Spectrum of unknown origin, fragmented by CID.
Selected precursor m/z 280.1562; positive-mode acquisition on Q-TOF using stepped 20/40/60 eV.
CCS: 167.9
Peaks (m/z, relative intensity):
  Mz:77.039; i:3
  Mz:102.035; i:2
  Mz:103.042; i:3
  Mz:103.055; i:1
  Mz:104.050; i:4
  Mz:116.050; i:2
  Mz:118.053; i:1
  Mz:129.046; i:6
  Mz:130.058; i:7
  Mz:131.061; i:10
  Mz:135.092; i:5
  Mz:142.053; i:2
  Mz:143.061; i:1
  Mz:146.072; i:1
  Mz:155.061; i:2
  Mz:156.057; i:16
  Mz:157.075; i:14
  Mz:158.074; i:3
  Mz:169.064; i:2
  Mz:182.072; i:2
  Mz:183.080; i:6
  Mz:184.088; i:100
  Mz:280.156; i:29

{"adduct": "[M+H-H2O]+", "neutral_mass": "297.1590", "fragments": "184.088 C11H10N3+, 183.080 C11H9N3+, 156.057 C9H6N3+, 135.092 C8H11N2+, 131.061 C8H7N2+", "formula": "C16H19N5O", "rdbe": "10", "smiles": "CN1CCC(CNC(=O)c2cnccn2)C1c1cccnc1"}
